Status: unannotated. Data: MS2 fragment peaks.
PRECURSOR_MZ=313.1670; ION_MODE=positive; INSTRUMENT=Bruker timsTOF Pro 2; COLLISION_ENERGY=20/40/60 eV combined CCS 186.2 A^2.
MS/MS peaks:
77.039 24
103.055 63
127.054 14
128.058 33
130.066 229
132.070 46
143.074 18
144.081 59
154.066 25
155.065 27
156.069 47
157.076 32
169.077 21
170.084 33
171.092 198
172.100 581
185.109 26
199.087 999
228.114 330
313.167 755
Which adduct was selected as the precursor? [M+H]+
Which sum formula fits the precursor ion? C17H21N4O2+
The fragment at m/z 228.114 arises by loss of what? C4H7NO
Signature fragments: 77.039 = phenyl
Which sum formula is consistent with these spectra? C17H20N4O2
How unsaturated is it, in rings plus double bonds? 10
Tentative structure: CNC(=O)C1CN(C(=O)c2ccc(-n3nc(C)cc3C)cc2)C1
